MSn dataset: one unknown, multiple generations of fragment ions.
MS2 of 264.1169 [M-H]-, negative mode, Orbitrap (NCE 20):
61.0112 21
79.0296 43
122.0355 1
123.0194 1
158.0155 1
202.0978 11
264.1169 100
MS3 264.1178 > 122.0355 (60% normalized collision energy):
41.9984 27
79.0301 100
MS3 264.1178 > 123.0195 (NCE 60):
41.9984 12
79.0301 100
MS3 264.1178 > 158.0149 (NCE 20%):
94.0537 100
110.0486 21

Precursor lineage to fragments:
C13H18N3OS- -(C8H14S)-> C5H4N3O-
What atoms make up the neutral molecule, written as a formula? C13H19N3OS. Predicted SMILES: CCSC1CCCC(NC(=O)c2cncnc2)C1.
